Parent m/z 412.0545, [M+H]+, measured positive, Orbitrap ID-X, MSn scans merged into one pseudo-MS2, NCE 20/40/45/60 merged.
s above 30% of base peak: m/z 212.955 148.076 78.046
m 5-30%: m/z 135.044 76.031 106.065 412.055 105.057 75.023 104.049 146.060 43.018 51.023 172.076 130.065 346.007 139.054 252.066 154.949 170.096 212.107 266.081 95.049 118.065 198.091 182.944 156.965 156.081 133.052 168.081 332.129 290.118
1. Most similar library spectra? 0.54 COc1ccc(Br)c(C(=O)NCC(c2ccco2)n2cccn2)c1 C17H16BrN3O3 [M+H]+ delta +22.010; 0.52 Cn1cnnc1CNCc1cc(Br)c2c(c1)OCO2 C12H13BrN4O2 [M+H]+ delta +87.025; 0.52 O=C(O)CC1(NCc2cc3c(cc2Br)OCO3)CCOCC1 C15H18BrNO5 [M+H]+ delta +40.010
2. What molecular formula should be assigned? C21H18BrNO3
3. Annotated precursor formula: C21H19BrNO3+
4. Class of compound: Hydroquinolines
5. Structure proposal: CC(=O)c1ccc2c(c1)C1C=CCC1C(c1cc3c(cc1Br)OCO3)N2
6. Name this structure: GPR30 Agonist, G-1
